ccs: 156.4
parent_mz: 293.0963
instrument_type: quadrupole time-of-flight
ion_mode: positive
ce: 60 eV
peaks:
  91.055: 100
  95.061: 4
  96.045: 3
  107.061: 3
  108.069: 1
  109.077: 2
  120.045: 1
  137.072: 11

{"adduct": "[M+H]+", "neutral_mass": "292.0882", "diagnostic_ions": "91.055 = benzyl/tropylium", "formula": "C14H16N2O3S", "groups": "methoxy, sulfonamide, benzene ring, pyridine", "smiles": "COc1ccc(C)nc1NS(=O)(=O)Cc1ccccc1"}
